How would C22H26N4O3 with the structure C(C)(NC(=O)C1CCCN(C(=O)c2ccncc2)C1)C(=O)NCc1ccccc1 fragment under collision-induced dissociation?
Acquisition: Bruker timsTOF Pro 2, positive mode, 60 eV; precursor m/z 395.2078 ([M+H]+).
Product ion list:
| m/z (Th) | abundance | ion |
| :-: | :-: | :-: |
| 78.035 | 27 | C5H4N+ |
| 80.050 | 2 | C5H6N+ |
| 91.055 | 17 | C7H7+ |
| 106.029 | 100 | C6H4NO+ |
| 135.056 | 3 | C7H7N2O+ |
| 189.103 | 18 | C11H13N2O+ |
| 217.098 | 5 | C12H13N2O2+ |
